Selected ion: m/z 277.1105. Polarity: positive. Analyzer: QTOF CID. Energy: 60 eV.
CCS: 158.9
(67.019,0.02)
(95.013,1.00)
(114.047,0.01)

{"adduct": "[M+H]+", "neutral_mass": "276.1023", "formula": "C13H13FN4O2", "fragments": "95.013 C5H3O2+", "groups": "amide, piperazine, furan, pyrimidine, aryl fluoride", "smiles": "o1cccc1C(=O)N1CCN(c2ncc(F)cn2)CC1", "name": "5-fluoro-2-[4-(furan-2-carbonyl)piperazin-1-yl]pyrimidine"}
